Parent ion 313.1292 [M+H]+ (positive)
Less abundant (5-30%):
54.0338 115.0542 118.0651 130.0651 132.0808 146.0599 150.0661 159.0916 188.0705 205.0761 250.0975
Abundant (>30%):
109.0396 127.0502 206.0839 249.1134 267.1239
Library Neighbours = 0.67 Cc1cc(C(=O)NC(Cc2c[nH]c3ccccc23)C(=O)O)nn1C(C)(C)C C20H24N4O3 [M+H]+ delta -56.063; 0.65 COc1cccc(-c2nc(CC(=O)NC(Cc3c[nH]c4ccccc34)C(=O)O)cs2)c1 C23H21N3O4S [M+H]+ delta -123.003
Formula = C16H16N4O3
Fragments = 267.1239 C15H15N4O+; 249.1134 C15H13N4+; 188.0705 C11H10NO2+; 130.0651 C9H8N+; 109.0396 C5H5N2O+
Groups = carboxylic acid, amide, benzene ring, indole, pyrazole
Smiles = Cc1cc(C(=O)NC(Cc2c[nH]c3ccccc23)C(=O)O)n[nH]1
Name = 3-(1H-indol-3-yl)-2-[(5-methyl-1H-pyrazol-3-yl)formamido]propanoic acid
Instrument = Orbitrap ID-X, MSn scans merged into one pseudo-MS2
Collision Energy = stepped or merged NCE 15/20/40/60
